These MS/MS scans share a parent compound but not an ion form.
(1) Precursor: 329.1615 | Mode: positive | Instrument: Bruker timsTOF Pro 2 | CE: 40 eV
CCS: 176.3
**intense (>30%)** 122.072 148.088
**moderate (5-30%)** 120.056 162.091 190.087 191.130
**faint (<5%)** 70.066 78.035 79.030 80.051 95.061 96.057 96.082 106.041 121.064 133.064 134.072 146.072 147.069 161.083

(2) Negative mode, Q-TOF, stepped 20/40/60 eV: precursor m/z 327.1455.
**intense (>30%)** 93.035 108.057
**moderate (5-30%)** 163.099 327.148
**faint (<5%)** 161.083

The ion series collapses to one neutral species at 328.1542 from 329.1615 as [M+H]+; 328.1528 from 327.1455 as [M-H]-.
formula: C17H20N4O3
fragments: from the [M+H]+ precursor, 191.130 C10H15N4+; 190.087 C11H12NO2+; 162.091 C10H12NO+; 148.088 C8H10N3+; 122.072 C6H8N3+
name: 2-{2-[4-(pyrimidin-2-yl)piperazin-1-yl]ethoxy}benzoic acid
smiles: O=C(O)c1ccccc1OCCN1CCN(c2ncccn2)CC1
